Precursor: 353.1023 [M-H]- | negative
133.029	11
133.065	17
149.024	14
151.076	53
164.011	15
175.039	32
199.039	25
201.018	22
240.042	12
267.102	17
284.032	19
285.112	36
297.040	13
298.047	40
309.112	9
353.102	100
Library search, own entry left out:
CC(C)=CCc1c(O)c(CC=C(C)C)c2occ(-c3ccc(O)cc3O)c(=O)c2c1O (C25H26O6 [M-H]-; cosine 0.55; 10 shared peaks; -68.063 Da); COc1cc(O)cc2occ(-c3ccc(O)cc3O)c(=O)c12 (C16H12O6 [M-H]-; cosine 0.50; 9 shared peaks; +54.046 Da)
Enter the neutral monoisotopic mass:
354.1103
Which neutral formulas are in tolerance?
C18H20F2O3S (-1.5 ppm), C20H18O6 (-2.2 ppm), C13H15FN6O5 (+2.2 ppm), C13H23O9P (+4.5 ppm), C24H18OS (+4.9 ppm); 52 CHNOPSFCl formulas within 5 ppm
Anyone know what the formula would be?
C20H18O6
Proposed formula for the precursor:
C20H17O6-
What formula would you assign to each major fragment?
298.047 C16H10O6-, 284.032 C15H8O6-, 199.039 C12H7O3-, 175.039 C10H7O3-, 149.024 C8H5O3-
Pathway/superclass/class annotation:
Shikimates and Phenylpropanoids; Isoflavonoids
Library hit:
2,3-Dehydrokievitone
Canonical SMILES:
CC(C)=CCc1c(O)cc(O)c2c(=O)c(-c3ccc(O)cc3O)coc12
What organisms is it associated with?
Phaseolus vulgaris, Lupinus luteus, Phaseolus lunatus, Glycyrrhiza inflata and 1 more
Instrument:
Orbitrap ID-X
CE:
NCE 45%
